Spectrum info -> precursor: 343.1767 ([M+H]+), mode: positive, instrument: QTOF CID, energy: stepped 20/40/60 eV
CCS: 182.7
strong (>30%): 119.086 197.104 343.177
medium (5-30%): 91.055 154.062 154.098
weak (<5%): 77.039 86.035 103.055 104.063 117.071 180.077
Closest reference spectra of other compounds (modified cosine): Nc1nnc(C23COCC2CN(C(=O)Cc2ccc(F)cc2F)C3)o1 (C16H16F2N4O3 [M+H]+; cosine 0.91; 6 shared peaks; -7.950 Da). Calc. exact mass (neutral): 342.1692. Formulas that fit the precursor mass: C17H30Cl2F2 (+0.5 ppm), C18H22N4O3 (+0.7 ppm), C15H31FO3S2 (-1.3 ppm), C13H25F3N4OS (-2.0 ppm); 49 CHNOPSFCl formulas within 10 ppm. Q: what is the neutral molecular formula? C18H22N4O3. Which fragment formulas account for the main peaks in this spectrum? 197.104 C8H13N4O2+; 154.098 C7H12N3O+; 154.062 C6H8N3O2+; 119.086 C9H11+; 91.055 C7H7+. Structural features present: amide; benzene ring; pyrrolidine. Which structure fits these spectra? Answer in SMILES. Cc1ccc(C)c(CC(=O)N2CC3COCC3(c3nnc(N)o3)C2)c1.
